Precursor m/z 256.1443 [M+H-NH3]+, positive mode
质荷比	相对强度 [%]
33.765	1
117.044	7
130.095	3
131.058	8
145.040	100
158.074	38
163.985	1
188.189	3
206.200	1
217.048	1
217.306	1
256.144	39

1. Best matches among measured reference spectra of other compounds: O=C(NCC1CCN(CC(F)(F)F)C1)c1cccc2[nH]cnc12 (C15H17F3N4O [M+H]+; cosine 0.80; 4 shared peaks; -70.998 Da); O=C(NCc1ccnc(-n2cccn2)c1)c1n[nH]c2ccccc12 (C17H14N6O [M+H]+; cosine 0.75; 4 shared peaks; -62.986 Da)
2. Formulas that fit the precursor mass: C15H20N4O (-0.5 ppm), C14H24O5 (+4.4 ppm), C12H21FN4O2 (-4.7 ppm); 11 CHNOPSFCl formulas within 10 ppm
3. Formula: C15H20N4O
4. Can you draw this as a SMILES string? CC1CCCN(C(=O)c2ccc3nccn3c2)C1CN
5. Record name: 1-(1-{imidazo[1,2-a]pyridine-6-carbonyl}-3-methylpiperidin-2-yl)methanamine
6. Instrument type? Bruker timsTOF Pro 2
7. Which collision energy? 40 eV
8. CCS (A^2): 158.9
